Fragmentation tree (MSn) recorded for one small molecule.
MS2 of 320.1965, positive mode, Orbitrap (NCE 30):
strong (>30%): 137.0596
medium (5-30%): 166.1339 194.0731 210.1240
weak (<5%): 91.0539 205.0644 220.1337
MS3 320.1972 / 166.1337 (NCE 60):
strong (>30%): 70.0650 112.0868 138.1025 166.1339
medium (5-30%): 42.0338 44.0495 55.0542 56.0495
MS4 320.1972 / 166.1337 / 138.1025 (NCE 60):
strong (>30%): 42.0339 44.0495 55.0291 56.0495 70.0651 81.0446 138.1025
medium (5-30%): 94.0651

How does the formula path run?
C17H26N3O3+, minus C8H10O3 gives C9H16N3+, minus C2H4 gives C7H12N3+
Adduct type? [M+H]+. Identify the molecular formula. C17H25N3O3. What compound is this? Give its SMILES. CCCc1occc1C(=O)N1CCC(N2CCCNC2=O)CC1.
